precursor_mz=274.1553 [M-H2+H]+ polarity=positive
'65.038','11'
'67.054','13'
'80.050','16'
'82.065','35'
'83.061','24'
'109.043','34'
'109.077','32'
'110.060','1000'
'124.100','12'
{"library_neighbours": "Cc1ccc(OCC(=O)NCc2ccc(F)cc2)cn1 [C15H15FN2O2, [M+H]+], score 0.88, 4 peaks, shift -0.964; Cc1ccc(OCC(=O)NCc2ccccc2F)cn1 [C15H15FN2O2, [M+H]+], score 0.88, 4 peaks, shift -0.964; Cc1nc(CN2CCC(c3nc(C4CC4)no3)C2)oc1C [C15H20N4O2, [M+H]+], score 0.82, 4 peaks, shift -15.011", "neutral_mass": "275.1634", "formula": "C15H21N3O2", "smiles": "Cc1ccoc1CNC(c1nc(C2CC2)no1)C(C)C", "instrument": "Bruker timsTOF Pro 2", "collision_energy": "40 eV", "ccs": "166.5"}
